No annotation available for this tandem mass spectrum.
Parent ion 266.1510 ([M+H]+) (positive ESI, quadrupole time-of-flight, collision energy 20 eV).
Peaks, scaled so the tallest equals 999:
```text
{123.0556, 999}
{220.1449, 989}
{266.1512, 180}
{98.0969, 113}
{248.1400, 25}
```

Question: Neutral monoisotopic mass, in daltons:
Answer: 265.1426
Question: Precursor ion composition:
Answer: C13H20N3O3+
Question: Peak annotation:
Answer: 220.1449 C12H18N3O+; 123.0556 C6H7N2O+; 98.0969 C6H12N+
Question: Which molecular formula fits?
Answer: C13H19N3O3
Question: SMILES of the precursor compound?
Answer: Cc1cc(C(=O)N2CCCC(C)C2C(=O)O)nn1C
